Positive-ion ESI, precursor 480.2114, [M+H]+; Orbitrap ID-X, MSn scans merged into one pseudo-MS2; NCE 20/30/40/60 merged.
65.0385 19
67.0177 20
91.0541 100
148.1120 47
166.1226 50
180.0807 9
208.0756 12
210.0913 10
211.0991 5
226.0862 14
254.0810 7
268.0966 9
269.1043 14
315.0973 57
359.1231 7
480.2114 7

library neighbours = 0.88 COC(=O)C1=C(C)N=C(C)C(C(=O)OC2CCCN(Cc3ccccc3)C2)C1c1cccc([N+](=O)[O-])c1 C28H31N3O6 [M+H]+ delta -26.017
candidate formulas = C24H28F3N3O4 (+1.9 ppm), C26H29N3O6 (-3.2 ppm), C20H34ClF4NO5 (-4.3 ppm); 112 CHNOPSFCl formulas within 5 ppm
formula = C26H29N3O6
class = Hydropyridines
groups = ester; methoxy; tertiary amine; nitro; benzene ring
name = Nicardipine
smiles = COC(=O)C1=C(C)NC(C)=C(C(=O)OCCN(C)Cc2ccccc2)C1c1cccc([N+](=O)[O-])c1
